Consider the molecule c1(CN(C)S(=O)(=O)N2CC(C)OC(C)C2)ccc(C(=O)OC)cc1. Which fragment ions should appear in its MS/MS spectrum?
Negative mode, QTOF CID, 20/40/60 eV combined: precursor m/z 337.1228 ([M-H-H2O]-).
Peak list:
63.9625 2 O2S-
78.9730 7 HNO2S-
78.9858 4 CH3O2S-
91.9808 2 CH2NO2S-
93.9969 27 CH4NO2S-
131.0497 7 C9H7O-
133.0663 6 C9H9O-
159.0451 7 C10H7O2-
162.0466 5 C5H10N2O2S-
177.0702 100 C6H13N2O2S-
259.1453 19
337.1228 53 C16H21N2O4S-
CCS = 178.4
